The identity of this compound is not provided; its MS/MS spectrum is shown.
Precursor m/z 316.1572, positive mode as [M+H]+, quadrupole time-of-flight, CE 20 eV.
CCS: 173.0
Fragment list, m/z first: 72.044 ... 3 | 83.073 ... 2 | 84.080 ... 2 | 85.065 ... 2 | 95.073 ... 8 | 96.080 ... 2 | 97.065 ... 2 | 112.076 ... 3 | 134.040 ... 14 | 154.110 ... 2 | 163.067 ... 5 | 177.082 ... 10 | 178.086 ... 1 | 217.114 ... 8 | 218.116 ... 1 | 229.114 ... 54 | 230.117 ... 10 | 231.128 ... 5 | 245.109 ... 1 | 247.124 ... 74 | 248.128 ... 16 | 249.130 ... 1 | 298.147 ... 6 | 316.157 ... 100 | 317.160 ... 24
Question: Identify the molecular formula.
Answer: C16H18FN5O
Question: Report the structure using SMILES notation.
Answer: N#Cc1ccc(CN2CCCC(O)(Cn3ccnn3)C2)cc1F
